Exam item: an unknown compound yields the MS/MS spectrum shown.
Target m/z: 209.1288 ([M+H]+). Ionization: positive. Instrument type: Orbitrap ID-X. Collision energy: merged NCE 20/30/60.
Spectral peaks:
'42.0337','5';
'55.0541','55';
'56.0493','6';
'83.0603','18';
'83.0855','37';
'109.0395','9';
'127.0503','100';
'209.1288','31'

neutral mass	208.1212
precursor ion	C11H17N2O2+
fragments	127.0503 C5H7N2O2+, 83.0855 C6H11+, 55.0541 C4H7+
formula	C11H16N2O2
rdbe	5
groups	carboxylic acid, pyrazole
smiles	Cc1c(C(=O)O)cnn1C1CCCCC1
